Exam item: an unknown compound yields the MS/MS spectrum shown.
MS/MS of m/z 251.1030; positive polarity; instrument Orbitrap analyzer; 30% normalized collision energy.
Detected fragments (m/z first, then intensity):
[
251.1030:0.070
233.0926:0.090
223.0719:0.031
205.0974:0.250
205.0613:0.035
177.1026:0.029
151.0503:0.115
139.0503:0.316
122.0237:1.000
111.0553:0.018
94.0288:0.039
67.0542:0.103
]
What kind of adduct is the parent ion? [M+H]+
From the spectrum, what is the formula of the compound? C12H14N2O4
Best-matching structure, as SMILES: O=C(NCC1(C(=O)O)CCC1)c1cc[nH]c(=O)c1
